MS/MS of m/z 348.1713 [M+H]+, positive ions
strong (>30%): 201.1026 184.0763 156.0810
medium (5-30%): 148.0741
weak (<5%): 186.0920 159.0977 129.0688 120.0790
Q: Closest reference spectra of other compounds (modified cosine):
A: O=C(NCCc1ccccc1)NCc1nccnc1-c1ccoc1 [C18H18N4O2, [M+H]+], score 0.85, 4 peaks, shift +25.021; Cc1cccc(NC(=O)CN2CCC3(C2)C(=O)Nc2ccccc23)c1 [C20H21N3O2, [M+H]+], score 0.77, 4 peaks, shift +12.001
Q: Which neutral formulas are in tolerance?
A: C21H21N3O2 (+1.9 ppm), C11H27F2N5OS2 (+4.4 ppm), C14H26FN5S2 (+7.7 ppm), C11H25N9S2 (-9.8 ppm); 52 CHNOPSFCl formulas within 10 ppm
Q: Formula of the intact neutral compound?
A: C21H21N3O2
Q: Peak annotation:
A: 201.1026 C12H13N2O+; 184.0763 C12H10NO+; 156.0810 C11H10N+; 148.0741 C9H10NO+
Q: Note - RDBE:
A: 13
Q: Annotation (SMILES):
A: Cc1ccc2cc(C(=O)NC3CCCc4[nH]c(=O)ccc43)c(C)nc2c1
Q: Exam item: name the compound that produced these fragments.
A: 2,7-dimethyl-N-(2-oxo-1,2,5,6,7,8-hexahydroquinolin-5-yl)quinoline-3-carboxamide
Q: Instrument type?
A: Bruker timsTOF Pro 2
Q: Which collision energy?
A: 40 eV
Q: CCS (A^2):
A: 192.3
